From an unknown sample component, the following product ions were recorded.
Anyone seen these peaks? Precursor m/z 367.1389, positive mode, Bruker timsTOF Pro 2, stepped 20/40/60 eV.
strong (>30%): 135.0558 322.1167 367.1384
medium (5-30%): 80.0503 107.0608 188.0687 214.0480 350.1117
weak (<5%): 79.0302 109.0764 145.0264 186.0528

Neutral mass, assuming [M+H]+: 367.1389 - 1.0073 = 366.1316 Da.
Elemental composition C17H17F3N4O2 (+3.4 ppm, RDBE 10), picked from 101 formulas within 10 ppm.
Proposed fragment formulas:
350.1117 C17H15F3N3O2+, loss of ammonia (H3N)
322.1167 C16H15F3N3O+, loss of formamide (or NH3 + CO) (CH3NO)
214.0480 C10H7F3NO+, loss of C7H11N3O
188.0687 C9H9F3N+, loss of C8H9N3O2
186.0528 C9H7F3N+, loss of C8H11N3O2
145.0264 C7H4F3+, loss of C10H14N4O2
135.0558 C7H7N2O+, loss of C10H11F3N2O
107.0608 C6H7N2+, loss of C11H11F3N2O2
Annotated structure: 2-({4H,5H,6H-pyrrolo[1,2-b]pyrazol-3-yl}formamido)-2-[3-(trifluoromethyl)phenyl]propanamide (C17H17F3N4O2), CC(NC(=O)c1cnn2c1CCC2)(C(N)=O)c1cccc(C(F)(F)F)c1
Stereochemistry: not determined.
